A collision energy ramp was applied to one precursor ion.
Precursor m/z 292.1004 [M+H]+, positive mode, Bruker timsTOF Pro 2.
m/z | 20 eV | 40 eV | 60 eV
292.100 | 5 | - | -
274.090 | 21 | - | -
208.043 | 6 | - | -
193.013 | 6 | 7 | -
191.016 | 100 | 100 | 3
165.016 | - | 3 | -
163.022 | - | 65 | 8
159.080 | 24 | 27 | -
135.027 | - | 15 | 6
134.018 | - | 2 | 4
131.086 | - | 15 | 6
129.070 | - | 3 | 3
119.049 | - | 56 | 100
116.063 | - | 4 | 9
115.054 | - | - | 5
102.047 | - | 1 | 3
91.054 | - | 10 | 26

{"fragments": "274.090 C15H16NO2S+; 191.016 C10H7O2S+; 163.022 C9H7OS+; 135.027 C8H7S+", "formula": "C15H17NO3S", "smiles": "Cc1ccc(-c2ccc(C(=O)NCC3(CO)CC3)s2)o1", "name": "N-{[1-(hydroxymethyl)cyclopropyl]methyl}-5-(5-methylfuran-2-yl)thiophene-2-carboxamide"}
